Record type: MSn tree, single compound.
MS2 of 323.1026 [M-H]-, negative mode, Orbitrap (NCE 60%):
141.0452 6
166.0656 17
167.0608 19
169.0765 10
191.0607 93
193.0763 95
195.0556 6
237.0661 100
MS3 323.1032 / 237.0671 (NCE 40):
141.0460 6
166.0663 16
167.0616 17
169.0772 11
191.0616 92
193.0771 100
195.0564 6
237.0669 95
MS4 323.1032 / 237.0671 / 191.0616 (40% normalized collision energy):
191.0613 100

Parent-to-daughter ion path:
C18H15N2O4-, minus C4H6O2 gives C14H9N2O2-, minus CH2O2 gives C13H7N2-
- Elemental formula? C18H16N2O4
- Candidate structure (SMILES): CC(C)(Oc1cc2c(cc1-c1cncc(C#N)c1)CCO2)C(=O)O
